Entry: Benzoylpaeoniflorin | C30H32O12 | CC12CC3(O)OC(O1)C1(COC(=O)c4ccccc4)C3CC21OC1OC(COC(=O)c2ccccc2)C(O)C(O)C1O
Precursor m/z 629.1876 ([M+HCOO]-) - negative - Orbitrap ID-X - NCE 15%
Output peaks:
1) (583.182,0.068) <C30H31O12->
2) (553.172,0.186) <C29H29O11->
3) (535.161,0.024) <C29H27O10->
4) (431.135,0.066) <C22H23O9->
5) (165.055,0.043) <C9H9O3->
6) (121.029,1.000) <C7H5O2->
